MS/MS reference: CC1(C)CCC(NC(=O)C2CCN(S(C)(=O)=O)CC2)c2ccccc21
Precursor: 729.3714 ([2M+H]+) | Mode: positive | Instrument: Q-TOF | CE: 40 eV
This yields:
159.1175 / 100 | 160.1260 / 3 | 190.0550 / 11 | 207.0806 / 68 | 365.1885 / 2
CCS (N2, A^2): 280.5
